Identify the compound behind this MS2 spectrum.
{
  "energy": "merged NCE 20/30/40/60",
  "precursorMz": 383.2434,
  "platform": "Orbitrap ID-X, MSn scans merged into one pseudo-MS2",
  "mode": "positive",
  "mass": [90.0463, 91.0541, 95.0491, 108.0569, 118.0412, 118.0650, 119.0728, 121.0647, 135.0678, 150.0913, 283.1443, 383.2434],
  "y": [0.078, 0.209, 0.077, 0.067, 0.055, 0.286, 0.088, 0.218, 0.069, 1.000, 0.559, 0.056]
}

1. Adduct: [M+H]+
2. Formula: C22H30N4O2
3. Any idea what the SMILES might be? COc1ccc(C(CNC(=O)Nc2cccc(C)c2)N2CCN(C)CC2)cc1
